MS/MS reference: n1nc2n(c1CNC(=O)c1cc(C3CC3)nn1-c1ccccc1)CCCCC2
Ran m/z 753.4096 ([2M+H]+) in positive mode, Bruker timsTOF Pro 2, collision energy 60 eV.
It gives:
large, above 30% of base peak: m/z 377.209 [C21H25N6O+]
medium, 5-30%: m/z 150.104 [C8H12N3+]	211.087 [C13H11N2O+]
small, below 5%: m/z 360.183 [C21H22N5O+]
Collision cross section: 266.0
